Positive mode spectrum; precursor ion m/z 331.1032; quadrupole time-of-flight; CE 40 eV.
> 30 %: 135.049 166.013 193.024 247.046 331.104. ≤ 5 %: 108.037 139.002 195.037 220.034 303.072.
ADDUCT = [M+H]+
FORMULA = C16H15FN4OS
SMILES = OC1CN(c2nn3cc(-c4ccc(F)cc4)nc3s2)CC12CC2
